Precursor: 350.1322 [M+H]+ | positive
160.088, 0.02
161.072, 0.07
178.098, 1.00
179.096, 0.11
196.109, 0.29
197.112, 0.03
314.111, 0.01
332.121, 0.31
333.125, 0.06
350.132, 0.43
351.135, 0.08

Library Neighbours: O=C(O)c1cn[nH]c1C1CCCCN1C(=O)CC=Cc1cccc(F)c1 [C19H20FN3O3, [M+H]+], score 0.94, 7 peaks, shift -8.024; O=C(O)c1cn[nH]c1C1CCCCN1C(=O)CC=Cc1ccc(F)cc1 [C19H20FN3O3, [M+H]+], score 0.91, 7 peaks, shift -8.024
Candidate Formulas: C17H17F2N3O3 (+3.2 ppm), C20H16FN3O2 (+6.5 ppm), C12H20FN5O4S (+8.4 ppm); 76 CHNOPSFCl formulas within 10 ppm
Formula: C17H17F2N3O3
Fragments: 332.121 C17H16F2N3O2+
Smiles: O=C(O)c1cn[nH]c1C1CCCCN1C(=O)Cc1cccc(F)c1F
Instrument: Bruker timsTOF Pro 2
Collision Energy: 20 eV
Ccs: 173.4
